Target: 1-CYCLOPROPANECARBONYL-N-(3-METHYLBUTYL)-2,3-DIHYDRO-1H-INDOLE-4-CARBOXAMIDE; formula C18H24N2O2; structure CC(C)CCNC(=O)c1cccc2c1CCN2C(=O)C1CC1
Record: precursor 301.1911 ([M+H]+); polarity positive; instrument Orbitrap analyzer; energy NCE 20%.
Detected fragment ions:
strong (>30%): 301.191
medium (5-30%): 188.107 233.165
weak (<5%): 120.081 146.060 214.086 259.144
